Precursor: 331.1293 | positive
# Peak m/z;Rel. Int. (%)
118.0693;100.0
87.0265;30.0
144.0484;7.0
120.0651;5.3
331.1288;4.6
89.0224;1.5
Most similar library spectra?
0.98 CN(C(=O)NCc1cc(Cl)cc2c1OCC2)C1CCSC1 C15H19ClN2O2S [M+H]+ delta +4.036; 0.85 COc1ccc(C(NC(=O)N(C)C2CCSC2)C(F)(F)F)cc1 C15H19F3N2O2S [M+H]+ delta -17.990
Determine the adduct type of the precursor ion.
[M+H]+
Molecule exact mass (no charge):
330.1214
Which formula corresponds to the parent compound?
C15H20F2N2O2S
Top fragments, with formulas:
118.0693 C5H12NS+, 87.0265 C4H7S+
Connectivity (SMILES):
FC(F)Oc1ccccc1CCNC(=O)N(C)C1CCSC1
Instrument:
Bruker timsTOF Pro 2
Collision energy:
20 eV
CCS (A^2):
169.3
